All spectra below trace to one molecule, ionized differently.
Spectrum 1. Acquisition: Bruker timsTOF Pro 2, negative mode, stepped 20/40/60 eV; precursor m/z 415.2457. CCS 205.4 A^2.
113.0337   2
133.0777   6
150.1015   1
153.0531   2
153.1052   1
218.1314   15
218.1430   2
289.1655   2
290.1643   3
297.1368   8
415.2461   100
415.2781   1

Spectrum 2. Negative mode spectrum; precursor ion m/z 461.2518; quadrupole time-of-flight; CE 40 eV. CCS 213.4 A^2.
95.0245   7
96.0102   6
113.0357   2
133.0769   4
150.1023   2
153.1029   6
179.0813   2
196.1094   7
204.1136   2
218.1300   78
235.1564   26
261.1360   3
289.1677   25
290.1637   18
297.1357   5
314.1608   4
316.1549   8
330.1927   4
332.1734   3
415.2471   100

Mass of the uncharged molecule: 416.2530 from 415.2457 as [M-H]-, 416.2536 from 461.2518 as [M+HCOO]-.
formula	C21H32N6O3
fragments	from the [M+HCOO]- precursor, 415.2471 C21H31N6O3-; 289.1677 C15H21N4O2-; 235.1564 C12H19N4O-; 218.1300 C12H16N3O-; 95.0245 C4H3N2O-
smiles	O=C(CCc1nc(C(C)(C)C)no1)NCC1CCn2ncc(C(=O)NC(C)C)c2C1
